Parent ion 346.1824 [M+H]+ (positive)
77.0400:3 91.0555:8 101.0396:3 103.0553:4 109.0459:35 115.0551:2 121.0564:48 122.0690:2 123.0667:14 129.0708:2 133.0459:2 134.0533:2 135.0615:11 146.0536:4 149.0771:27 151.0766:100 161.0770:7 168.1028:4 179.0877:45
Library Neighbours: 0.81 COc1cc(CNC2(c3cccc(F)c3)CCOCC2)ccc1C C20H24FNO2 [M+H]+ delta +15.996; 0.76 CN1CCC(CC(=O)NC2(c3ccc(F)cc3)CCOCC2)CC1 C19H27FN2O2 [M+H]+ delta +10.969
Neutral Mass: 345.1740
Formula: C20H24FNO3
Fragments: 179.0877 C11H12FO+; 161.0770 C11H10F+; 149.0771 C10H10F+; 146.0536 C10H7F+; 135.0615 C9H8F+; 123.0667 C7H9NO+; 109.0459 C7H6F+
Rdbe: 9
Smiles: COc1ccc(OC)c(CNC2(c3ccc(F)cc3)CCOCC2)c1
Instrument: Bruker timsTOF Pro 2
Collision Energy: 20/40/60 eV combined
Ccs: 180.4
